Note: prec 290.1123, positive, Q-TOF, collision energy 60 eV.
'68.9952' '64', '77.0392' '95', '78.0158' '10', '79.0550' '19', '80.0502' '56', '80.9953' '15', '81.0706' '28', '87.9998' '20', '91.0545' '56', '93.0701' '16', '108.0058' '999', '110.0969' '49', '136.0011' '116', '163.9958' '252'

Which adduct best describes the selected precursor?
[M+H]+
Give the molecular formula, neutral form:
C12H14F3N3O2
The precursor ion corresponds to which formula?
C12H15F3N3O2+
Which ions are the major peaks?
163.9958 C5HF3NO2+, 136.0011 C4HF3NO+, 108.0058 C3HF3N+, 91.0545 C7H7+, 68.9952 CF3+
Best-matching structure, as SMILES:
NC1CN(C(=O)c2coc(C(F)(F)F)n2)CC12CCC2
